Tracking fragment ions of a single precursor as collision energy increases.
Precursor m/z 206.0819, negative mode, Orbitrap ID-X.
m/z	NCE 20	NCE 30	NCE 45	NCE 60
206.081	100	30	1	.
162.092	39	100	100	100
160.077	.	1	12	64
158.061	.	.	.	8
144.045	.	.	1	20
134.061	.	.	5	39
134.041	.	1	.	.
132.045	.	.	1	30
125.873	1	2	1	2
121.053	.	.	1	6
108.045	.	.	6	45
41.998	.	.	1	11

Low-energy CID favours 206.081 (C11H12NO3-), whereas high-energy CID favours 162.092 (C10H12NO-).
Question: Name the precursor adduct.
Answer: [M-H]-
Question: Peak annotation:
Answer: 162.092 C10H12NO-, 160.077 C10H10NO-, 144.045 C9H6NO-, 134.061 C8H8NO-, 132.045 C8H6NO-, 108.045 C6H6NO-, 41.998 CNO-
Question: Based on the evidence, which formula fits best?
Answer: C11H13NO3
Question: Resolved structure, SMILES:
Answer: O=C(O)c1cc2c([nH]c1=O)CCCCC2
